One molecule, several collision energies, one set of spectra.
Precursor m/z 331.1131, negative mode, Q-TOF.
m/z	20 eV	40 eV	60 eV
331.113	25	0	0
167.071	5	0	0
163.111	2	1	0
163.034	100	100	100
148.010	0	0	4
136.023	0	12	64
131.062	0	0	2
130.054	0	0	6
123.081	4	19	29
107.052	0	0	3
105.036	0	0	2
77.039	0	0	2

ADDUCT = [M-H]-
FRAGMENTS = 163.034 C8H7N2S-, 136.023 C7H6NS-, 123.081 C8H11O-
FORMULA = C17H20N2O3S
SMILES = Cc1ccc2nc(NC(=O)CC3(CC(=O)O)CCCC3)sc2c1
